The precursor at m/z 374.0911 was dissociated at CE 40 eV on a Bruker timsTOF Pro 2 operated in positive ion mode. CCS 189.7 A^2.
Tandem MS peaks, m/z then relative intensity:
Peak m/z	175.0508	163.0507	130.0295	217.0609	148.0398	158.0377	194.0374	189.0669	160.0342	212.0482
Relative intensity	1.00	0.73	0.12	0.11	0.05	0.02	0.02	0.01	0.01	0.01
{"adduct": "[M+H]+", "formula": "C18H16ClN3O4", "smiles": "COc1ccc(Cl)cc1NC(=O)CCn1[nH]c(=O)c2ccccc2c1=O"}
